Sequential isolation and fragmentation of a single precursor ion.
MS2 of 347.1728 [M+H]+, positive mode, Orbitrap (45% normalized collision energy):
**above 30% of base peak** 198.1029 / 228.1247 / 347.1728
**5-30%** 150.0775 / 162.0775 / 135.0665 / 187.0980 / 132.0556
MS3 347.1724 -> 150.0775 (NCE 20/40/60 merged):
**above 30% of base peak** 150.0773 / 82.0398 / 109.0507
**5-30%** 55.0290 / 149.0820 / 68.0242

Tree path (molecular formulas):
C18H19N8+ -(C12H11N3)-> C6H8N5+
Formula: C18H18N8
Smiles: N#Cc1ccc(N2CC3CCN(c4nccn5c(C)nnc45)C3C2)nc1
